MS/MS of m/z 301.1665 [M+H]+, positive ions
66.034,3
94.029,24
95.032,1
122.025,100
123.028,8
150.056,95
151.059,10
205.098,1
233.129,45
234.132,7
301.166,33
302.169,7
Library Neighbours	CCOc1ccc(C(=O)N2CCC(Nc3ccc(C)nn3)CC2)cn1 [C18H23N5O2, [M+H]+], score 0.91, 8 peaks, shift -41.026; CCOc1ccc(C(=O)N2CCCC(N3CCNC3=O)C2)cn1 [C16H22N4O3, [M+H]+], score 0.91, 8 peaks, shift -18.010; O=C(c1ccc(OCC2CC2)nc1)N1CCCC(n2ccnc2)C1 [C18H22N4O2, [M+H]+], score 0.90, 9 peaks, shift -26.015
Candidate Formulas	C10H26Cl2N6 (-1.3 ppm), C16H20N4O2 (+2.0 ppm), C11H26FN2O4P (-7.3 ppm), C12H26ClFN2O3 (-7.9 ppm); 25 CHNOPSFCl formulas within 10 ppm
Formula	C16H20N4O2
Rdbe	9
Groups	amide; pyridine; piperidine; imidazole
Name	2-ethoxy-5-[3-(1H-imidazol-1-yl)piperidine-1-carbonyl]pyridine
Smiles	C1CCC(n2ccnc2)CN1C(=O)c1ccc(OCC)nc1
Instrument	Bruker timsTOF Pro 2
Collision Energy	stepped 20/40/60 eV
Ccs	177.0
